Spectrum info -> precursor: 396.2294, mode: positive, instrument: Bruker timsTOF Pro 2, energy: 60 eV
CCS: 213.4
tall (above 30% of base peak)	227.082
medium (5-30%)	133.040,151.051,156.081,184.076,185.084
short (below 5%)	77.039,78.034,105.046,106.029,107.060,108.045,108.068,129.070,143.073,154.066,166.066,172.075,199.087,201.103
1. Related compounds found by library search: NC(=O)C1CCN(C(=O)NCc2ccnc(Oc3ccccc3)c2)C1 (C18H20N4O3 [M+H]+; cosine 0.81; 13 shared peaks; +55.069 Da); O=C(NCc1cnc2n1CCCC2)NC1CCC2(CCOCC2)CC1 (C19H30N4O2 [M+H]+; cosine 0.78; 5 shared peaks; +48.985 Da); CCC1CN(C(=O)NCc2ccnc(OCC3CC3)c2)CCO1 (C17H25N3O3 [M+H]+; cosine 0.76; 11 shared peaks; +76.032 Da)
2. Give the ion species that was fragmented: [M+H]+
3. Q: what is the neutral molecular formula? C23H29N3O3
4. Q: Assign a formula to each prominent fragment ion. 227.082 C13H11N2O2+; 185.084 C12H11NO+; 133.040 C7H5N2O+
5. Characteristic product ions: 77.039 = phenyl
6. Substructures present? urea; benzene ring; pyridine
7. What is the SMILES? O=C(NCc1ccc(Oc2ccccc2)nc1)NC1CCC2(CCOCC2)CC1
8. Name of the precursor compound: 1-{3-oxaspiro[5.5]undecan-9-yl}-3-[(6-phenoxypyridin-3-yl)methyl]urea
